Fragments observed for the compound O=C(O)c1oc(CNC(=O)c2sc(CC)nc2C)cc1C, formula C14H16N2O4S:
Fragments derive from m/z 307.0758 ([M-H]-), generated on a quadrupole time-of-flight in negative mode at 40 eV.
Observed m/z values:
m/z | INTENSITY
----- | -----
70.997 | 34
93.034 | 3
96.022 | 3
111.015 | 9
126.038 | 100
169.044 | 26
Ion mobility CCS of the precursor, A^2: 182.8
